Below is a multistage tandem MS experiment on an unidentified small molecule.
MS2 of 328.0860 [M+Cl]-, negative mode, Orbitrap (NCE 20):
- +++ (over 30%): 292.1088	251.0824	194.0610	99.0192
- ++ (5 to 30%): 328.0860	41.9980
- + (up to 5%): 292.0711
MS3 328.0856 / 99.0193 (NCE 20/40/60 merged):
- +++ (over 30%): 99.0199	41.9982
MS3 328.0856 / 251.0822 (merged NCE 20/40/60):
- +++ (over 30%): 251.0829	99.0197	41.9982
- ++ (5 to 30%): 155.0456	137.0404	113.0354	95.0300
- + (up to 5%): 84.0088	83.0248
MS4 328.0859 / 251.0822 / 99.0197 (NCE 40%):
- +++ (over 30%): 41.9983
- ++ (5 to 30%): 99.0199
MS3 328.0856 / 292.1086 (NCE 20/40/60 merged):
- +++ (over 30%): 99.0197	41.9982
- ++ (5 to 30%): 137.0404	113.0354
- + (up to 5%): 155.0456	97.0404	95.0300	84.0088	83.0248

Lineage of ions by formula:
C14H16ClFN3O3-, minus ClH gives C14H15FN3O3-
{"formula": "C14H16FN3O3", "smiles": "Cc1nocc1NC(=O)NCC(C)(O)c1ccc(F)cc1"}
